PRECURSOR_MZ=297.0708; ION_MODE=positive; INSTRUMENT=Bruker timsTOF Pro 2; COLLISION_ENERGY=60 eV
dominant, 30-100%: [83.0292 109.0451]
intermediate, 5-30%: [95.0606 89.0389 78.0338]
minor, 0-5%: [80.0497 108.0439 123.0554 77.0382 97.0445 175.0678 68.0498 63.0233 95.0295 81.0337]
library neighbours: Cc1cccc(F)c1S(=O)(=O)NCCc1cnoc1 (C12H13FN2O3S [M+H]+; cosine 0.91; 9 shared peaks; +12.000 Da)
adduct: [M+H]+
neutral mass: 296.0631
candidate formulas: C13H13FN2O3S (+1.5 ppm), C8H17ClN6S2 (-3.2 ppm), C10H12ClF3N4O (-5.6 ppm), C10H15Cl2FN4O (+9.6 ppm); 60 CHNOPSFCl formulas within 10 ppm
formula: C13H13FN2O3S
fragments: 109.0451 C7H6F+; 95.0606 C5H7N2+; 89.0389 C7H5+
groups: sulfonamide; benzene ring; aryl fluoride
smiles: Cc1ccc(S(=O)(=O)Nc2nocc2C2CC2)cc1F
